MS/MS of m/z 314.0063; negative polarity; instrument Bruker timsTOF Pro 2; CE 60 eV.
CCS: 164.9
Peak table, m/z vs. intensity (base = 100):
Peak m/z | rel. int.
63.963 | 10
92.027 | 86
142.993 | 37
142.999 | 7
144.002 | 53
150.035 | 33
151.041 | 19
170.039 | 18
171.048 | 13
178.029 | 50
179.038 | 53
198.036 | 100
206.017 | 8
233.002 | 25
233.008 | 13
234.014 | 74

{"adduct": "[M-H]-", "formula": "C13H11ClFNO3S", "smiles": "COc1cccc(S(=O)(=O)Nc2ccc(F)c(Cl)c2)c1"}
